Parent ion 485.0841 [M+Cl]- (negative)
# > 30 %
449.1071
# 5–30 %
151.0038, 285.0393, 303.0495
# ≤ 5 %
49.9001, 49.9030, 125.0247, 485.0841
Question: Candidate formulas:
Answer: C27H24Cl2O2 (-1.4 ppm), C19H21F3O9 (+2.1 ppm), C12H25Cl2F5N6S (-2.6 ppm), C21H22O11 (-3.4 ppm); 166 CHNOPSFCl formulas within 5 ppm
Question: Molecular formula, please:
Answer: C21H22O11
Question: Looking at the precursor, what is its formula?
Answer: C21H22ClO11-
Question: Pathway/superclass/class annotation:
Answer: Shikimates and Phenylpropanoids > Flavonoids
Question: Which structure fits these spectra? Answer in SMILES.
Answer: CC1OC(OC2C(=O)c3c(O)cc(O)cc3OC2c2ccc(O)c(O)c2)C(O)C(O)C1O
Question: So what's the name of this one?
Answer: Astilbin
Question: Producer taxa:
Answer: Smilax glabra, Vitis vinifera, Hypericum perforatum and 19 more
Question: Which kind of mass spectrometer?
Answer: Orbitrap ID-X
Question: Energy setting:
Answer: 15% (normalized)
